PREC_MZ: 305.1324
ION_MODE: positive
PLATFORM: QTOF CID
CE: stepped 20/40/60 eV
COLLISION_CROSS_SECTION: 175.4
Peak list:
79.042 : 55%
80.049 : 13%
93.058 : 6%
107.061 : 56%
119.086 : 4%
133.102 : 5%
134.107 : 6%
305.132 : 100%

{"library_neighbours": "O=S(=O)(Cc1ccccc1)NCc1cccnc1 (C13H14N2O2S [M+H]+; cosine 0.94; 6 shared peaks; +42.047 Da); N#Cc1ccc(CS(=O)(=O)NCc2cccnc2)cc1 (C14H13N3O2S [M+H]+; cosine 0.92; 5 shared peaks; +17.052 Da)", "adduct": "[M+H]+", "formula": "C16H20N2O2S", "fragments": "107.061 C6H7N2+, 80.049 C5H6N+, 79.042 C5H5N+", "smiles": "c1cncc(CNS(=O)(=O)c2c(C)c(C)cc(C)c2C)c1"}
